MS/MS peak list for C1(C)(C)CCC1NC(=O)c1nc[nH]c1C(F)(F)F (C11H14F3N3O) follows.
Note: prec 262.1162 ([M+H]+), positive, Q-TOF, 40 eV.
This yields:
w up to 5%: m/z 83.0861 115.9950 135.0175 181.0230
m 5 to 30%: m/z 143.0060
s over 30%: m/z 163.0125
CCS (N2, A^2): 151.2
